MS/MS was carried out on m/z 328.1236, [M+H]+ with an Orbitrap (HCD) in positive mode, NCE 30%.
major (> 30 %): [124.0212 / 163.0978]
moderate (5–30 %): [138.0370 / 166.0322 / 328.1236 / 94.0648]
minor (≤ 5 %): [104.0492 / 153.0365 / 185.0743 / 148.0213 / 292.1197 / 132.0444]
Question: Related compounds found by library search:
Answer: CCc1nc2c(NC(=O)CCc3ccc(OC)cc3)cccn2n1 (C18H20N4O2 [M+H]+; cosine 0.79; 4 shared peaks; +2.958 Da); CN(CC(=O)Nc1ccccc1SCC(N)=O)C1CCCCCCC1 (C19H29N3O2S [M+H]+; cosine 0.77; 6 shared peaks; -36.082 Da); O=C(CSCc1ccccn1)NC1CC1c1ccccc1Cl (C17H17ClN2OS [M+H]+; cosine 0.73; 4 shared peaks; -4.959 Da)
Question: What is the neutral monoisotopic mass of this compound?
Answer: 327.1154
Question: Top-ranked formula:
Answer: C16H17N5OS
Question: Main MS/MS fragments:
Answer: 166.0322 C8H8NOS+; 163.0978 C8H11N4+; 148.0213 C8H6NS+; 138.0370 C7H8NS+; 104.0492 C7H6N+; 94.0648 C6H8N+
Question: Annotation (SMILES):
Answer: S(CC(=O)Nc1ccccc1)c1ccc2nnc(C(C)C)n2n1
